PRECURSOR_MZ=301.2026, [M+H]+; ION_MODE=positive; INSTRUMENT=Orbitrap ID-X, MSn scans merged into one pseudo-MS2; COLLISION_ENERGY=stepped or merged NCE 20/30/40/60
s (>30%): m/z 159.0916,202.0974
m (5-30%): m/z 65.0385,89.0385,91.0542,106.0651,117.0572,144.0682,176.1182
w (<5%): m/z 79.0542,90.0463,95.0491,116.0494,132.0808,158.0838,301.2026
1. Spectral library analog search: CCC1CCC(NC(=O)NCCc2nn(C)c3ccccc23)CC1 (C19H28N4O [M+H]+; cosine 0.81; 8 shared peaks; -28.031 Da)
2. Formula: C17H24N4O
3. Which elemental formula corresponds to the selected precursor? C17H25N4O+
4. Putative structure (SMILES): Cc1ccc2c(c1)nc(CNC(=O)NCC1CCCC1)n2C
